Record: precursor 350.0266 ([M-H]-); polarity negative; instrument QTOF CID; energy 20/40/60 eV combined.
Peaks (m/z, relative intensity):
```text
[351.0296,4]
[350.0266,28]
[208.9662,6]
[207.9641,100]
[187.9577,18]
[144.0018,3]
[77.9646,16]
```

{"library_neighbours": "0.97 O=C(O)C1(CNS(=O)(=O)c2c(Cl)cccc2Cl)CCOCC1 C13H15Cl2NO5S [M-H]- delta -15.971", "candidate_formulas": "C13H15ClFNO5S (-1.3 ppm), C14H10FN3O5S (+3.9 ppm), C9H11ClFN7O3S (+6.3 ppm), C11H8F3N3O7 (+7.0 ppm); 116 CHNOPSFCl formulas within 10 ppm", "formula": "C13H15ClFNO5S", "fragments": "207.9641 C6H4ClFNO2S-; 187.9577 C6H3ClNO2S-; 77.9646 NO2S-", "groups": "carboxylic acid; sulfonamide; benzene ring; aryl fluoride; aryl chloride", "smiles": "c1(S(=O)(=O)NCC2(C(=O)O)CCOCC2)cccc(Cl)c1F"}
